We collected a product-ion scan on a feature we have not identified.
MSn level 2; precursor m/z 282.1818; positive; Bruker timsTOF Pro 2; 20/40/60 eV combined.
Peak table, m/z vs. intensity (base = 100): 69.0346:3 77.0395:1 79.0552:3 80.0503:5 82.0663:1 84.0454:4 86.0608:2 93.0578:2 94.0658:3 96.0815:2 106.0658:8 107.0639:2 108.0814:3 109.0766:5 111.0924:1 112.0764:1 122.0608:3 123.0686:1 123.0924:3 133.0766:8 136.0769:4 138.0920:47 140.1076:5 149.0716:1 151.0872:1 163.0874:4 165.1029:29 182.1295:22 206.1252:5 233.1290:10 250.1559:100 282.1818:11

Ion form [M+H]+; neutral M computed as 282.1818 - 1.0073 = 281.1745.
Candidates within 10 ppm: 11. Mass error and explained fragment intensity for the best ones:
C11H24FN3O4 -2.0 ppm, 37%
C14H23N3O3 +2.1 ppm, 93%
C9H24ClN7O +5.1 ppm, 37%
C8H24N7O2P +5.7 ppm, 63%
C12H20FN7 -6.8 ppm, 15%
In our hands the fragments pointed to C14H23N3O3: +2.1 ppm, RDBE 5.
Formulas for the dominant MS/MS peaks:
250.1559 C13H20N3O2+, loss of methanol (CH4O)
233.1290 C13H17N2O2+, loss of CH7NO
182.1295 C9H16N3O+, loss of C5H8O2
165.1029 C9H13N2O+, loss of C5H11NO2
140.1076 C8H14NO+, loss of C6H10N2O2
138.0920 C8H12NO+, loss of C6H12N2O2
133.0766 C8H9N2+, loss of C6H15NO3
109.0766 C6H9N2+, loss of C8H15NO3
80.0503 C5H6N+, loss of C9H18N2O3
Fragment-to-structure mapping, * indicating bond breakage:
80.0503 *C1CCN(*)CC1
Identified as COC(CN1CCC(c2noc(C3CC3)n2)CC1)OC (molecular formula C14H23N3O3).
